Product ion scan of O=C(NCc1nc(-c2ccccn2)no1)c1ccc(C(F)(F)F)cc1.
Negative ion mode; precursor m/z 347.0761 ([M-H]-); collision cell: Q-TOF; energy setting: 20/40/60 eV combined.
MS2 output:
      M/Z  Relative     label
-----------------------------
  145.027       274   C7H4F3-
  170.021        36  C8H3F3N-
  180.026        26
  188.033       824 C8H5F3NO-
  200.034       300 C9H5F3NO-
  215.044        48
  243.039      1000
  347.076       180 C16H10F3N4O2-
CCS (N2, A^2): 183.6
